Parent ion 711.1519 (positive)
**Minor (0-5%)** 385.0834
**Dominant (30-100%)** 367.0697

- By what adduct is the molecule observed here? [2M+Na]+
- Monoisotopic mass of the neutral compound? 344.0806
- So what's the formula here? C15H15F3N2O2S
- Instrument: Bruker timsTOF Pro 2
- CE: 40 eV
- CCS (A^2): 242.6
